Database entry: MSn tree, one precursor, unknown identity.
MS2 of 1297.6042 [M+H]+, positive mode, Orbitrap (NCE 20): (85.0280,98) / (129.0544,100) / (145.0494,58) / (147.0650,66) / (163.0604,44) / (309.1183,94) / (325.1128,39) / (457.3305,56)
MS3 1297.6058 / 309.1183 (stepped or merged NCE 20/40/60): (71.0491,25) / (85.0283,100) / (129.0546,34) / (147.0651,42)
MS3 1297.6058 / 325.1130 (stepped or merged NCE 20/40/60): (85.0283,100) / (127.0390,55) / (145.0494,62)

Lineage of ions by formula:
C60H97O30+, minus C48H76O21 gives C12H21O9+
C60H97O30+, minus C48H76O20 gives C12H21O10+
1. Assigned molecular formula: C60H96O30
2. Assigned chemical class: Lipids and lipid-like molecules > Prenol lipids > Terpene glycosides
3. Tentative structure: CC12CC(O)C(OC3OC(CO)C(O)C(O)C3O)C(C)(C(=O)O)C1CCC1(C)C2CC=C2C3CC(C)(C)CCC3(C(=O)OC3OC(COC4OC(CO)C(OC5OC(C)C(O)C(O)C5O)C(O)C4O)C(O)C(O)C3OC3OC(CO)C(O)C(O)C3O)CCC21C
